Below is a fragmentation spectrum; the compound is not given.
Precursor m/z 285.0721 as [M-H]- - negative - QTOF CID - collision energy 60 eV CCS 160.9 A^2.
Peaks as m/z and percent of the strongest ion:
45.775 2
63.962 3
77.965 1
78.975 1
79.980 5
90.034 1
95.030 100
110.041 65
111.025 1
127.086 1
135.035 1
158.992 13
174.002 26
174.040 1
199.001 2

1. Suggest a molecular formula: C12H15FN2O3S
2. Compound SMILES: Fc1ccc(S(=O)(=O)NC2CCCCNC2=O)cc1
